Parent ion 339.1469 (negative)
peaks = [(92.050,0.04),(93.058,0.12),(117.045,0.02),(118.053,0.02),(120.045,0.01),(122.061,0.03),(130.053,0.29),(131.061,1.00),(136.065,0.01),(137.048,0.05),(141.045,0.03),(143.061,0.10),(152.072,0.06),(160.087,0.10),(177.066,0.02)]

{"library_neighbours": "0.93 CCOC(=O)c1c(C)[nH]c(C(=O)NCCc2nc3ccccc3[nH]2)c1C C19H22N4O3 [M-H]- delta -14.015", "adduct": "[M-H]-", "candidate_formulas": "C13H23F3N4OS (-0.9 ppm), C18H20N4O3 (+1.9 ppm), C13H18F2N8O (-8.8 ppm); 50 CHNOPSFCl formulas within 10 ppm", "formula": "C18H20N4O3", "smiles": "c1(C(=O)NCCc2nc3ccccc3[nH]2)[nH]c(C)c(C(=O)OC)c1C", "instrument": "Bruker timsTOF Pro 2", "collision_energy": "60 eV", "ccs": "183.8"}
